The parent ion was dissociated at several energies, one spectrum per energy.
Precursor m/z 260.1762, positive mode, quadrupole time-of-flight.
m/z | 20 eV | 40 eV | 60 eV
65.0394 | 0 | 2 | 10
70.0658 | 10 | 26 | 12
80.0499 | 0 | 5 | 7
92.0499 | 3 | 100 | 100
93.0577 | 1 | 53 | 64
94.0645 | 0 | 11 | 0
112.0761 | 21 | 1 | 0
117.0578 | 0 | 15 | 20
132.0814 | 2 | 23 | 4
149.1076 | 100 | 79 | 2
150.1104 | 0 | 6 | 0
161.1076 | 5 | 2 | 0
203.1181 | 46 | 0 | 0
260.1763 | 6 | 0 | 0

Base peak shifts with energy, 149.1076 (C9H13N2+) first, then 92.0499 (C6H6N+) at the top of the ramp.
Adduct: [M+H]+
Fragments: 203.1181 C12H15N2O+; 149.1076 C9H13N2+; 132.0814 C9H10N+; 117.0578 C8H7N+; 112.0761 C6H10NO+; 93.0577 C6H7N+; 92.0499 C6H6N+; 70.0658 C4H8N+
Formula: C15H21N3O
Smiles: C(CNC1CC1)C(=O)N(Cc1ccccn1)C1CC1
